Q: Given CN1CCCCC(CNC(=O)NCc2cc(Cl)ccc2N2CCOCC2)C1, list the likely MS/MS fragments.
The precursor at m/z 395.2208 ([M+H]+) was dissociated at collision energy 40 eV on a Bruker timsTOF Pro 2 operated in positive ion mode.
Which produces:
124.1125  3 = C8H14N+
126.1282  5 = C8H16N+
169.1340  100 = C9H17N2O+
210.0680  15 = C11H13ClNO+
253.0739  3 = C12H14ClN2O2+
CCS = 192.3
